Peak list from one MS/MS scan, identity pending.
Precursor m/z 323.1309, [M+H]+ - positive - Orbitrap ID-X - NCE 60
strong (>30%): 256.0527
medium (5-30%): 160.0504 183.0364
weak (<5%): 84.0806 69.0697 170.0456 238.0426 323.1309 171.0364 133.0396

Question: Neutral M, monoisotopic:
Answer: 322.1241
Question: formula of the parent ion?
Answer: C15H17F2N4O2+
Question: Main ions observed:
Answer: 256.0527 C13H7FN3O2+; 160.0504 C8H6N3O+; 84.0806 C5H10N+; 69.0697 C5H9+
Question: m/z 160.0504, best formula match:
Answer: C8H6N3O+
Question: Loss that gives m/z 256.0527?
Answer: C2H10FN
Question: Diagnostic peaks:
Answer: 84.0806 = tetrahydropyridinium (piperidine type)
Question: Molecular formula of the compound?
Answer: C15H16F2N4O2
Question: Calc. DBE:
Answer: 9
Question: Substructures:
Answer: amide; benzene ring; piperidine
Question: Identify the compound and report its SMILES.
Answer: O=C(c1ncn(-c2ccc(OC(F)F)cc2)n1)N1CCCCC1
